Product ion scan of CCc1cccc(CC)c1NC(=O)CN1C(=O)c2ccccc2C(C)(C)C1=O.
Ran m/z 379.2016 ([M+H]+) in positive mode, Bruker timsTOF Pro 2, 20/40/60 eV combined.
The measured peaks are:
abundant [above 30% of base peak] | 145.0654 [C10H9O+]; 174.0922 [C11H12NO+]; 202.0872 [C12H12NO2+]; 230.0818 [C13H12NO3+]
less abundant [5-30%] | 115.0550 [C9H7+]; 117.0706 [C9H9+]
low abundance [below 5%] | 91.0549 [C7H7+]; 159.0686 [C10H9NO+]; 379.2032 [C23H27N2O3+]
